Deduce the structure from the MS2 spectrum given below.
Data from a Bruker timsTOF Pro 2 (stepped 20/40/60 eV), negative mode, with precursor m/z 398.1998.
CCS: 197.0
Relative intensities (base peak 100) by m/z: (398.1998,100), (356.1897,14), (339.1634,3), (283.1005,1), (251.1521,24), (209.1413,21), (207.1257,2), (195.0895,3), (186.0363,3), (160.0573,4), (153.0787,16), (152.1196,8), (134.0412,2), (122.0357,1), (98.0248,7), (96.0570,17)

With [M-H]- as the ion type, we get M = 398.1998 + 1.0073 = 399.2071.
Formula: C21H26FN5O2, +0.1 ppm, RDBE 11 (one of 61 candidates at 10 ppm).
What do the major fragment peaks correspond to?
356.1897 C19H23FN5O-, loss of ketene (C2H2O)
251.1521 C12H19N4O2-, loss of C9H6FN
209.1413 C10H17N4O-, loss of C11H8FNO
152.1196 C8H14N3-, loss of C13H11FN2O2
96.0570 C4H6N3-, loss of C17H19FN2O2
Candidate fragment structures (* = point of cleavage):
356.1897 *NC(Cc1c[nH]c2cc(F)ccc12)C(=O)Nc1cc(C)nn1C(C)(C)C
251.1521 *C(NC(C)=O)C(=O)Nc1cc(C)nn1C(C)(C)C
209.1413 *NC(*)C(=O)Nc1cc(C)nn1C(C)(C)C
152.1196 *Nc1cc(C)nn1C(C)(C)C
Our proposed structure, CC(=O)NC(Cc1c[nH]c2cc(F)ccc12)C(=O)Nc1cc(C)nn1C(C)(C)C, matches the formula C21H26FN5O2.
